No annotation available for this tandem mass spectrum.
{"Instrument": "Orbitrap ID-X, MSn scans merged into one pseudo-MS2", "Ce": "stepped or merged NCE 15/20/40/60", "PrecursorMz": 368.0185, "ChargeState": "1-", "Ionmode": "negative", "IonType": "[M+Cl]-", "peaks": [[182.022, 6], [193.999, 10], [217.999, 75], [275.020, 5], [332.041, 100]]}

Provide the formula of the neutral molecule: C13H11ClF3N3O2. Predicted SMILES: Cn1c(Nc2ccc(Cl)c(C(F)(F)F)c2)cc(=O)n(C)c1=O.
